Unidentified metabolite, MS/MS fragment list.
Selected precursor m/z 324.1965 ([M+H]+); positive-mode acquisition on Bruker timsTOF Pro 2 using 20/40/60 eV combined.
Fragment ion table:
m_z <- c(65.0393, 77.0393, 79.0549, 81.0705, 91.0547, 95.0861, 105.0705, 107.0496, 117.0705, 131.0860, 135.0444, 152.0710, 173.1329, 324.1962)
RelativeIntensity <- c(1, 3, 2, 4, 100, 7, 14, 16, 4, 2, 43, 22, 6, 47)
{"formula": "C21H25NO2", "smiles": "C1CCCC(NCc2ccc(C(=O)O)cc2)C1Cc1ccccc1", "name": "4-{[(2-benzylcyclohexyl)amino]methyl}benzoic acid"}
